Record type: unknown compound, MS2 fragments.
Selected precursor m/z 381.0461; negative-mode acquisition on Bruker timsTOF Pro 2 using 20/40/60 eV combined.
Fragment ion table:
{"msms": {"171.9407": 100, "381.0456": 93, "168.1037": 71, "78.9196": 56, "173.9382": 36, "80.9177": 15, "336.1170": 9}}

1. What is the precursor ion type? [M-H]-
2. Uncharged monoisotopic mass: 382.0528
3. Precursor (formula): C16H18BrN2O4-
4. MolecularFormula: C16H19BrN2O4
5. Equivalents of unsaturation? 8
6. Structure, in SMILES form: O=C(O)C1CC2CCCCC2N1C(=O)Cn1cc(Br)ccc1=O
